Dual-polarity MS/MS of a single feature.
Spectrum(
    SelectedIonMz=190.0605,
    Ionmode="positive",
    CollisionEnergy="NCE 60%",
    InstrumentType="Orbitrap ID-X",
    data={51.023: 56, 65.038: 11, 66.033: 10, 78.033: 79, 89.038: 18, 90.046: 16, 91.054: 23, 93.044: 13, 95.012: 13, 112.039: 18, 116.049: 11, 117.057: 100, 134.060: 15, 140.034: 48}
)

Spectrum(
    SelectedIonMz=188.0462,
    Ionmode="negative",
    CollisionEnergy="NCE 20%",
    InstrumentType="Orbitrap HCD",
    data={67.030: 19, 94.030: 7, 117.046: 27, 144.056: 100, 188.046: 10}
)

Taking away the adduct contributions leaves 189.0532 from 190.0605 as [M+H]+, 189.0535 from 188.0462 as [M-H]-.
Question: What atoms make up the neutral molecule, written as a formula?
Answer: C9H7N3O2
Question: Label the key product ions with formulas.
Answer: from the [M-H]- precursor, 144.056 C8H6N3-; 94.030 C5H4NO-; 67.030 C3H3N2-
Question: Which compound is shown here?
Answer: 6-(1H-pyrazol-1-yl)nicotinic acid
Question: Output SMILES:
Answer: O=C(O)c1ccc(-n2cccn2)nc1
